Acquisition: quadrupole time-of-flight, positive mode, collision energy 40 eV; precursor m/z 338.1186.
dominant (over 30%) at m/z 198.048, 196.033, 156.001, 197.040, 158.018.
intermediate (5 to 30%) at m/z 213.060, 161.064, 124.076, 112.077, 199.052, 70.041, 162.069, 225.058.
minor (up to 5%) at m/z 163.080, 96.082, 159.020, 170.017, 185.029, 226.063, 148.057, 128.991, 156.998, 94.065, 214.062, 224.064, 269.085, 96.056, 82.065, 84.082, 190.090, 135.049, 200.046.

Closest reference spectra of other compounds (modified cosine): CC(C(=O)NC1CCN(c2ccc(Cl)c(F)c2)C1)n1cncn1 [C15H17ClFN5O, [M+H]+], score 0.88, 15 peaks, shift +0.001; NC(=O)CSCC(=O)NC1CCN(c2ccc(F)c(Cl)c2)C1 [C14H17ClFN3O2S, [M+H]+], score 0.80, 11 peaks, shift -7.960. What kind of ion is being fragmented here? [M+H]+. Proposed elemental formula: C15H17ClFN5O. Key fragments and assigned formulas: 198.048 C10H10ClFN+, 196.033 C10H8ClFN+, 156.001 C7H4ClFN+. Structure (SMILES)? CC(C(=O)NC1CCN(c2ccc(F)c(Cl)c2)C1)n1cncn1.
